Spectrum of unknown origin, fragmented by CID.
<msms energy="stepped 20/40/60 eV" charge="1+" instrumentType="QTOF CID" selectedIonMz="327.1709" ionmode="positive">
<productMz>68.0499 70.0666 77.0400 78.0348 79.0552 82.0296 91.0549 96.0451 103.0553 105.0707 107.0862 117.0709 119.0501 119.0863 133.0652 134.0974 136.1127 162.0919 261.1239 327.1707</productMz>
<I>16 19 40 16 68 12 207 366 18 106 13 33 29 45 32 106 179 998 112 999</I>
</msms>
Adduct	[M+H]+
Neutral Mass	326.1630
Precursor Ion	C19H23N2O3+
Formula	C19H22N2O3
Rdbe	10
Groups	urea, benzene ring, pyrrolidine
Smiles	O=C(NCC1COc2ccccc2O1)N1CC2C3C=CC(C3)C2C1
